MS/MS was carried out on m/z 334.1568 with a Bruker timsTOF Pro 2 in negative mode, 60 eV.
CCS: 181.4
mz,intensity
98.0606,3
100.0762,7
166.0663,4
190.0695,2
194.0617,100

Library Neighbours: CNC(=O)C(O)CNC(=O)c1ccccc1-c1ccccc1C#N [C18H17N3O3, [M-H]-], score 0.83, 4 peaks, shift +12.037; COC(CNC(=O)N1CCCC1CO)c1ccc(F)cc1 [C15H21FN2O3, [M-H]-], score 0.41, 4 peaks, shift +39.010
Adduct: [M-H]-
Candidate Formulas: C20H21N3O2 (+2.1 ppm), C10H19F2N9O2 (+3.3 ppm), C10H22FN9OS (-3.4 ppm), C12H26ClN7S (-5.4 ppm), C14H26ClN3O4 (+8.6 ppm); 36 CHNOPSFCl formulas within 10 ppm
Formula: C20H21N3O2
Precursor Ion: C20H20N3O2-
Smiles: CNC(=O)C(C)(C)CNC(=O)c1ccccc1-c1ccccc1C#N
